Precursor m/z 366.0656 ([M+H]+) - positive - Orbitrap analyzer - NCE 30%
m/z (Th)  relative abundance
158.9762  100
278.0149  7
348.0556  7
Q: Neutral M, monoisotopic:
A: 365.0585
Q: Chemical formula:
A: C18H17Cl2NO3
Q: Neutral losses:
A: H2O (water) to 348.0556
Q: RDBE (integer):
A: 10
Q: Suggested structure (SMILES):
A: CC(C)C(=O)Nc1cccc(C(=O)OCc2ccc(Cl)c(Cl)c2)c1
